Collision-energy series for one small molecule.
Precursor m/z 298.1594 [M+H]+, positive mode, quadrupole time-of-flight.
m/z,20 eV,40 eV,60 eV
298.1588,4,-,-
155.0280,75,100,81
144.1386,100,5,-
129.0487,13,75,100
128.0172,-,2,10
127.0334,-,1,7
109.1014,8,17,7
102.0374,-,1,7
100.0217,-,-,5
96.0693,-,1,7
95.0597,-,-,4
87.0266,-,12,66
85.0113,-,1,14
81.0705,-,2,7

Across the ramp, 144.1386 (C8H18NO+) is the base peak at the low end and 129.0487 (C5H9N2S+) at the high end.
- Give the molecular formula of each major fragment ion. 155.0280 C6H7N2OS+; 144.1386 C8H18NO+; 129.0487 C5H9N2S+; 109.1014 C8H13+
- Proposed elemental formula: C14H23N3O2S
- Connectivity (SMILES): Cc1nc(NC(=O)NCC2(CCO)CCCC2)sc1C
